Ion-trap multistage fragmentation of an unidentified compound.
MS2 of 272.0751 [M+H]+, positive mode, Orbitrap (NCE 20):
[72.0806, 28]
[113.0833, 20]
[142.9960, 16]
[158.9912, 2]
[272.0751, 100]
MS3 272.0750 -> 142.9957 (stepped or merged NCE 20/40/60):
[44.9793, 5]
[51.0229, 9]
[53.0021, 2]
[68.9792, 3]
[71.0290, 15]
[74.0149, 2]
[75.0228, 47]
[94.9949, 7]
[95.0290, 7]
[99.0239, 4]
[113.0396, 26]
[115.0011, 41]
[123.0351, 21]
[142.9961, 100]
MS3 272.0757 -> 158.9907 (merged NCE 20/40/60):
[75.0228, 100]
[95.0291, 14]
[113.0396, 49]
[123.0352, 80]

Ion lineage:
C12H15FNO3S+ -(C6H11NO2)-> C6H4FOS+
C12H15FNO3S+ -(C6H11NO)-> C6H4FO2S+
{"formula": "C12H14FNO3S", "smiles": "O=S(=O)(CC(=O)N1CCCC1)c1ccc(F)cc1"}
